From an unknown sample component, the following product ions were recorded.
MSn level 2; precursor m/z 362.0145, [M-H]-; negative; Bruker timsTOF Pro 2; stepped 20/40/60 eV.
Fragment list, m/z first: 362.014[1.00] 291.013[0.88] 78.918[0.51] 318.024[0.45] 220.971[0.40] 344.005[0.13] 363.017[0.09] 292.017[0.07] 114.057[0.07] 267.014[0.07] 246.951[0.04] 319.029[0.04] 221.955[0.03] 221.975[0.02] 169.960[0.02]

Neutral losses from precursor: CO2 (carbon dioxide) to 318.024
Which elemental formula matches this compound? C15H14BrN3O3
Can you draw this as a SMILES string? O=C(O)C1CCCN1C(=O)c1cnn(-c2cccc(Br)c2)c1
